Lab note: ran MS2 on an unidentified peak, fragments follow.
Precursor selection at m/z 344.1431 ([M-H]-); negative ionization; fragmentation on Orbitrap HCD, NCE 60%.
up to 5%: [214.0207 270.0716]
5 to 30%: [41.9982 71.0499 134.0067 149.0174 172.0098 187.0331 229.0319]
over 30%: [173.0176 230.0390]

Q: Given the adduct [M-H]-, what is the neutral mass? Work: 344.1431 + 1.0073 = 345.1504 Da.
32 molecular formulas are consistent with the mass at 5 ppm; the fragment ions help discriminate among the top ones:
C10H19N9O5 -1.6 ppm, 95%
C18H23N3O2S -2.1 ppm, 100%
C12H22F3N3O5 -2.3 ppm, 100%
Fragments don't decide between C18H23N3O2S and C12H22F3N3O5 here. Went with C18H23N3O2S (-2.1 ppm, RDBE 9).
Observed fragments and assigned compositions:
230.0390 C11H8N3OS-, loss of C7H14O
214.0207 C11H6N2OS-, loss of C7H16NO
187.0331 C10H7N2S-, loss of C8H15NO2
173.0176 C9H5N2S-, loss of C9H17NO2
172.0098 C9H4N2S-, loss of C9H18NO2
134.0067 C7H4NS-, loss of C11H18N2O2
71.0499 C4H7O-, loss of C14H15N3OS
Identity: (Chimeric precursor selection), C18H23N3O2S, structure O(CCCC)CCCN1CC(=O)C(c2nc3ccccc3s2)=C1N.
